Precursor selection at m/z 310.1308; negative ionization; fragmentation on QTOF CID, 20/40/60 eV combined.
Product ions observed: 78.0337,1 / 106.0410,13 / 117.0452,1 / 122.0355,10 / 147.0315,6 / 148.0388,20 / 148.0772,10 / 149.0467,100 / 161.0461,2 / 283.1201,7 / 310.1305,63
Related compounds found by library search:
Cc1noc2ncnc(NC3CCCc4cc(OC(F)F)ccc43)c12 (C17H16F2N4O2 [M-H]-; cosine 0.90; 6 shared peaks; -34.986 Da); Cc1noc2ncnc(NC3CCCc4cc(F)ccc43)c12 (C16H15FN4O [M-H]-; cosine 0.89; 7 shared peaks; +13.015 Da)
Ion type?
[M-H]-
What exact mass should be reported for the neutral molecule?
311.1382
Best-fit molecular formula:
C16H17N5O2
Substructures:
amide; benzene ring; pyrimidine
Top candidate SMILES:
C(C)NC(=O)c1ccc(CNc2ncnc3onc(C)c23)cc1
What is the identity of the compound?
N-ethyl-4-[({3-methyl-[1,2]oxazolo[5,4-d]pyrimidin-4-yl}amino)methyl]benzamide
